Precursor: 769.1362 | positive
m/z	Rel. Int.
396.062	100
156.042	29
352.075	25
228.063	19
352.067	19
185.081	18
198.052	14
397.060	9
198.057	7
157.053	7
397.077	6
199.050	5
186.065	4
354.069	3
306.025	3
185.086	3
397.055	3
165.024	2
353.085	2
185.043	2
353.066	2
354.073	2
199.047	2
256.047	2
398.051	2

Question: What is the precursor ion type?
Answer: [2M+Na]+
Question: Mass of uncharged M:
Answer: 373.0732
Question: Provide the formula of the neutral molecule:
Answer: C17H15N3O5S
Question: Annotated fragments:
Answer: 228.063 C11H11NNaO3+, 198.052 C10H9NNaO2+, 156.042 C8H7NNaO+
Question: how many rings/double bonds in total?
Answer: 12
Question: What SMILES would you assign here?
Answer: CCOC(=O)c1ccccc1NC(=O)Cn1c(-c2cccs2)noc1=O
Question: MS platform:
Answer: Bruker timsTOF Pro 2
Question: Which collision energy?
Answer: 60 eV
Question: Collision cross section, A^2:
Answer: 265.5
